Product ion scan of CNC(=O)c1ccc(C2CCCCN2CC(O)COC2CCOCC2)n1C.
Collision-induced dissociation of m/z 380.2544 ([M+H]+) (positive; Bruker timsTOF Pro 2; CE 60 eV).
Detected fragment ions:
Tall: 94.065 [C6H8N+], 107.073 [C7H9N+], 120.081 [C8H10N+], 146.096 [C10H12N+], 148.113 [C10H14N+] | Medium: 108.080 [C7H10N+], 132.081 [C9H10N+], 134.096 [C9H12N+]
CCS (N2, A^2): 191.0
